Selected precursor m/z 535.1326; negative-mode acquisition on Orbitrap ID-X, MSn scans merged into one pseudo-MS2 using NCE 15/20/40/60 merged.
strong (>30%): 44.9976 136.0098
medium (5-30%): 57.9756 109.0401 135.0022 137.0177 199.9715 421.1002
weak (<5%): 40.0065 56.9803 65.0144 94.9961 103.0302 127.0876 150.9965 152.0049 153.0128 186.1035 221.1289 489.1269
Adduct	[M+HCOO]-
Neutral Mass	490.1345
Formula	C22H26N4O5S2
Fragments	421.1002 C18H21N4O4S2-, 199.9715 C6H4N2O2S2-, 137.0177 C6H5N2S-, 136.0098 C6H4N2S-, 135.0022 C6H3N2S-, 109.0401 C5H5N2O-, 57.9756 CNS-
Smiles	Cc1ccc(CNC(=O)C2CCN(S(=O)(=O)c3cc(-c4noc(C5CC5)n4)sc3C)CC2)o1
